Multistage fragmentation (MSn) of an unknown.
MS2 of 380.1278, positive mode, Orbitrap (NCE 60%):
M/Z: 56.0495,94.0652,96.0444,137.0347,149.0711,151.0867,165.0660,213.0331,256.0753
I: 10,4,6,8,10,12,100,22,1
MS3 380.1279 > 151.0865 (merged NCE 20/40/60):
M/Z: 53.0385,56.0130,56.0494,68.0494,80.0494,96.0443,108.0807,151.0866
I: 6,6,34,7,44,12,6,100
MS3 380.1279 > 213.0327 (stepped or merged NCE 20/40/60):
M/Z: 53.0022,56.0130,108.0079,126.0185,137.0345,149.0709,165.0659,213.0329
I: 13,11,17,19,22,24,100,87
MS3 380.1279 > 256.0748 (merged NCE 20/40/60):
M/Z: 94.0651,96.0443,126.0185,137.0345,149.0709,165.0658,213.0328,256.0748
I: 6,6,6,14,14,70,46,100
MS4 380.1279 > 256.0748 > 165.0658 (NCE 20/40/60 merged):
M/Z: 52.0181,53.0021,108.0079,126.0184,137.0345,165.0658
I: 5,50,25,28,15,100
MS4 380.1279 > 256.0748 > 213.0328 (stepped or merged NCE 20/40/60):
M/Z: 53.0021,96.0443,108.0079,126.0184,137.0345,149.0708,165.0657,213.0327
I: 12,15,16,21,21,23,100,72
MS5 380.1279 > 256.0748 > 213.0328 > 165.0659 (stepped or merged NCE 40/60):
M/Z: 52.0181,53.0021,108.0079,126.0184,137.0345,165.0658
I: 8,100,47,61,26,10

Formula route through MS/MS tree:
C17H22N3O5S+ -(C9H11NO4S)-> C8H11N2O+
C17H22N3O5S+ -(C9H13NO2)-> C8H9N2O3S+
C17H22N3O5S+ -(C7H8O2)-> C10H14N3O3S+ -(C2H5N)-> C8H9N2O3S+ -(OS)-> C8H9N2O2+
Precursor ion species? [M+H]+
Empirical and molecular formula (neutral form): C17H21N3O5S
Resolved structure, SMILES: COc1ccccc1OCCNS(=O)(=O)c1cc2n(c1)CCCNC2=O
